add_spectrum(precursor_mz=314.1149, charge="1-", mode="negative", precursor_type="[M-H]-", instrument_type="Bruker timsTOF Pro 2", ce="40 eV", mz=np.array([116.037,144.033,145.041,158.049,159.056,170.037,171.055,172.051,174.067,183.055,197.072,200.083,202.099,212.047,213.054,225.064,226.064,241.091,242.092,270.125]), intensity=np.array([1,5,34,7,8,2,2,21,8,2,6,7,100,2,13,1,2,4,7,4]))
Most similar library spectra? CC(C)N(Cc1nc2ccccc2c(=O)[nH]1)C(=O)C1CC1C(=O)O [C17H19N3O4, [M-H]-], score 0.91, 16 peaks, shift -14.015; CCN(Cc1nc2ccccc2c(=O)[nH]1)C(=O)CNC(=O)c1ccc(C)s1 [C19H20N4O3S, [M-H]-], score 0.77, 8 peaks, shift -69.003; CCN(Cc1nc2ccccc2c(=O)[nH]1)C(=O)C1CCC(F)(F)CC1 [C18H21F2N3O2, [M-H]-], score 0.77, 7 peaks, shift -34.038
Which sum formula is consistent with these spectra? C16H17N3O4
Precursor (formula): C16H16N3O4-
Calc. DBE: 10
Annotation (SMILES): CCN(Cc1nc2ccccc2c(=O)[nH]1)C(=O)C1CC1C(=O)O
